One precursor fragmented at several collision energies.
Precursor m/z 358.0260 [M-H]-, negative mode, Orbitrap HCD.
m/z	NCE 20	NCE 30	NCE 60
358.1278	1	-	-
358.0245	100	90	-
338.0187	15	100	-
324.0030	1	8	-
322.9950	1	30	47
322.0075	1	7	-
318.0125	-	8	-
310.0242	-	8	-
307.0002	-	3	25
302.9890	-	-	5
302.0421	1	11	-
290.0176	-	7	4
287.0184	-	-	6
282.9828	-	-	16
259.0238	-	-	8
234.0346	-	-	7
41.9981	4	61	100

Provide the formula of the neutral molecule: C16H10ClF4NO2
What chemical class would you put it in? Indoles and derivatives / Indolines
Give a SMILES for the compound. COc1ccc(Cl)cc1C1(F)C(=O)Nc2cc(C(F)(F)F)ccc21
State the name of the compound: Flindokalner
